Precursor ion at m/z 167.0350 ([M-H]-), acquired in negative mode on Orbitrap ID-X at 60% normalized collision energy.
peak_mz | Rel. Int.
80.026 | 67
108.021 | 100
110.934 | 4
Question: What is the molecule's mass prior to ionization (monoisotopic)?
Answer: 168.0423
Question: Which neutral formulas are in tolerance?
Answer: C8H8O4 (+0.1 ppm), C6H10F2OS (+1.4 ppm)
Question: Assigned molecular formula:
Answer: C8H8O4
Question: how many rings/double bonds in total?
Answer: 5
Question: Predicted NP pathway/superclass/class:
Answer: Shikimates and Phenylpropanoids / Phenolic acids (C6-C1)
Question: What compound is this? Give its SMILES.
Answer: COc1cccc(O)c1C(=O)O
Question: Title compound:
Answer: 2-Hydroxy-6-methoxybenzoic acid
Question: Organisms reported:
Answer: Securidaca longipedunculata, Leptosphaeria spegazzinii and others
